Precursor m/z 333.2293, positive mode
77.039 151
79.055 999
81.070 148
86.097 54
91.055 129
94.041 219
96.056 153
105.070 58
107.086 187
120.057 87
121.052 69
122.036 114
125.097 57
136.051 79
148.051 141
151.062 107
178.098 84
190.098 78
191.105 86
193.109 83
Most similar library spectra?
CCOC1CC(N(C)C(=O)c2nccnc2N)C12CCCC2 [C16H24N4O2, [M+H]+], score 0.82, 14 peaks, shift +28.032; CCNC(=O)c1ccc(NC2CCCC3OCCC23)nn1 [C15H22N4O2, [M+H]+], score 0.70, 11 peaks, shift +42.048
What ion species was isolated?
[M+H]+
Formulas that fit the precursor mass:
C18H28N4O2 (+2.4 ppm), C18H36OS2 (+3.8 ppm), C13H28F4N4O (+6.3 ppm); 15 CHNOPSFCl formulas within 10 ppm
Formula:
C18H28N4O2
Which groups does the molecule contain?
amide
Give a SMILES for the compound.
CCCN(C(=O)c1nccnc1N)C1CC(OCC)C12CCCC2
MS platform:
Bruker timsTOF Pro 2
Collision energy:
40 eV
CCS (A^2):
187.4
